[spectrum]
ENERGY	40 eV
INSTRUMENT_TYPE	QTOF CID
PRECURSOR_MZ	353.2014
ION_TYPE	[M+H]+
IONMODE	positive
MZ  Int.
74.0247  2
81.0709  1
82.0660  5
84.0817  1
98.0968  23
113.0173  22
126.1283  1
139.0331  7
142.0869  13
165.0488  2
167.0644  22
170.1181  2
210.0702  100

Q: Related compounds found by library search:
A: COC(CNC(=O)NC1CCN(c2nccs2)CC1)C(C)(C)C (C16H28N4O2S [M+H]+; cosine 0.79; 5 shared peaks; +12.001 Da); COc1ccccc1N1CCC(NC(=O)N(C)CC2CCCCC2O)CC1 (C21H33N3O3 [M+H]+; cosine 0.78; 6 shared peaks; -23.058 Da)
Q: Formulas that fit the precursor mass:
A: C25H24N2 (+0.5 ppm), C17H28N4O2S (+2.3 ppm), C19H29ClN2O2 (+6.7 ppm), C18H29N2O3P (+7.2 ppm), C17H25FN4O3 (+8.7 ppm); 37 CHNOPSFCl formulas within 10 ppm
Q: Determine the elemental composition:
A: C17H28N4O2S
Q: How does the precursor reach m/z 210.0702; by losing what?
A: C8H17NO
Q: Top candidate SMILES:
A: CCOC1(C)CCN(C(=O)NC2CCN(c3nccs3)CC2)CC1
